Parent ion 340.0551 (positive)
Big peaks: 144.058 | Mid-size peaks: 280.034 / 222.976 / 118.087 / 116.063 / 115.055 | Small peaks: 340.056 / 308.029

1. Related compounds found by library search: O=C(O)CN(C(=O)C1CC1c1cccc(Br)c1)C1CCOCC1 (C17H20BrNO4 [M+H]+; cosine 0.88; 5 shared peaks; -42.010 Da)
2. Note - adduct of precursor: [M+H]+
3. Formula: C15H18BrNO3
4. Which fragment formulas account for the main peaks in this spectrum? 280.034 C13H15BrNO+, 144.058 C10H8O+, 118.087 C5H12NO2+, 116.063 C9H8+, 115.055 C9H7+
5. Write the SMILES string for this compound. C(=O)(NC(C)(C)C(=O)OC)C1CC1c1ccc(Br)cc1
6. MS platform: Bruker timsTOF Pro 2
7. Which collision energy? stepped 20/40/60 eV
8. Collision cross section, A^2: 177.0
